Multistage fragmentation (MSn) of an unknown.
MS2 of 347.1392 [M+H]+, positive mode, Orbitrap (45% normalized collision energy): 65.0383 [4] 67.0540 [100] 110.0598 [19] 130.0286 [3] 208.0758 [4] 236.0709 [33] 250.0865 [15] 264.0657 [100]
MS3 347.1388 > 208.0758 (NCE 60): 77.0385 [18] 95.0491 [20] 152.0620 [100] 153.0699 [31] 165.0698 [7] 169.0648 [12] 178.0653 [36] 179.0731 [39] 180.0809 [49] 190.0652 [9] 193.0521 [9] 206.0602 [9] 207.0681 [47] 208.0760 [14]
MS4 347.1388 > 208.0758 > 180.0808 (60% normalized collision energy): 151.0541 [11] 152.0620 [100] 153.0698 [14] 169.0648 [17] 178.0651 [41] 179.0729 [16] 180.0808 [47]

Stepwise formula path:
C21H19N2O3+ -(C7H9NO2)-> C14H10NO+ -(CO)-> C13H10N+
Formula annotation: C21H18N2O3. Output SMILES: Cc1cc(N2C(=O)c3ccccc3C2=O)ccc1C(=O)N1CC=CCC1.
